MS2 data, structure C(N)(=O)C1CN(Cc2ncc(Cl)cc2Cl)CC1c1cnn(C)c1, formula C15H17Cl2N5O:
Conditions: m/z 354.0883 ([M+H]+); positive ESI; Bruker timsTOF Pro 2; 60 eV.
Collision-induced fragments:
'95.0608' '18' (C5H7N2+)
'121.0765' '7' (C7H9N2+)
'123.0797' '7'
'123.9952' '38' (C6H3ClN+)
'125.0028' '24'
'132.9610' '8'
'148.0876' '7' (C8H10N3+)
'159.9720' '100' (C6H4Cl2N+)
